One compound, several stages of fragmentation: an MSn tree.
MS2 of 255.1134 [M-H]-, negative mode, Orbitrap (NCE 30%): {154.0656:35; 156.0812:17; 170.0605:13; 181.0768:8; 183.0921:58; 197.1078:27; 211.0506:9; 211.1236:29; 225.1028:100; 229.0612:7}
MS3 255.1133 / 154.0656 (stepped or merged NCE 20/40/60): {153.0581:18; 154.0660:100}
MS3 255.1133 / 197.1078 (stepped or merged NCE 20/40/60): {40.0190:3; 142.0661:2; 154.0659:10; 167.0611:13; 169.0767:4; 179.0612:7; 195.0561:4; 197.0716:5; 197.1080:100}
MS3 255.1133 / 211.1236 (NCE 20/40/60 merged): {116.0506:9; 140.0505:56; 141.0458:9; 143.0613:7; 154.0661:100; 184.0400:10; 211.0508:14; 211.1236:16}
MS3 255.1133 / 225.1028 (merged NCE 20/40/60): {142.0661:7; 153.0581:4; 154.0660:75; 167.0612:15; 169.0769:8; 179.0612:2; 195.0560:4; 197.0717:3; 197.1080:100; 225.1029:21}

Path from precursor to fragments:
C15H15N2O2-, minus C4H7NO2 gives C11H8N-
C15H15N2O2-, minus C2H2O2 gives C13H13N2-
C15H15N2O2-, minus CO2 gives C14H15N2-
C15H15N2O2-, minus CH2O gives C14H13N2O-
{"formula": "C15H16N2O2", "smiles": "CCN1CCc2nc3ccccc3c(C(=O)O)c2C1"}
